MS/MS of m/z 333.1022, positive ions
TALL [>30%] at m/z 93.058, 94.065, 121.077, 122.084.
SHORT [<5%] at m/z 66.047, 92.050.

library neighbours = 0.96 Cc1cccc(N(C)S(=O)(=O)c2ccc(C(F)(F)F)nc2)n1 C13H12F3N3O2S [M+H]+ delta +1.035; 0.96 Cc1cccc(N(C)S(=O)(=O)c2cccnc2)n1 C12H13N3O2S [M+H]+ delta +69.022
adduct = [M+H]+
formula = C15H16N4O3S
fragments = 122.084 C7H10N2+, 121.077 C7H9N2+, 94.065 C6H8N+, 93.058 C6H7N+, 92.050 C6H6N+
smiles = CCc1noc2ncc(S(=O)(=O)N(C)c3cccc(C)n3)cc12
instrument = Bruker timsTOF Pro 2
collision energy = 40 eV
ccs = 176.9
